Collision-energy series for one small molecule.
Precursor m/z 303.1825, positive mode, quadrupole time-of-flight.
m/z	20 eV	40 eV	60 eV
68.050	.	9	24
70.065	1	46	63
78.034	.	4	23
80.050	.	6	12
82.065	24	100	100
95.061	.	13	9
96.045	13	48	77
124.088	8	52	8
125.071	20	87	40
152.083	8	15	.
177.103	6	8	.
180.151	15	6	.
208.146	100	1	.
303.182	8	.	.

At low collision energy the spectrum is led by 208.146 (C11H18N3O+); at high energy, 82.065 (C5H8N+) takes over.
- Which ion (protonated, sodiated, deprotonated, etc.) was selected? [M+H]+
- Note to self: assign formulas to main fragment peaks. 208.146 C11H18N3O+, 180.151 C10H18N3+, 152.083 C7H10N3O+, 125.071 C6H9N2O+, 124.088 C6H10N3+, 96.045 C5H6NO+, 95.061 C5H7N2+, 82.065 C5H8N+
- Give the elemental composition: C16H22N4O2
- Structural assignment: CC(C)Cc1noc(CN2CCC(Oc3ccncc3)C2)n1
- Chemical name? 4-[(1-{[3-(2-methylpropyl)-1,2,4-oxadiazol-5-yl]methyl}pyrrolidin-3-yl)oxy]pyridine
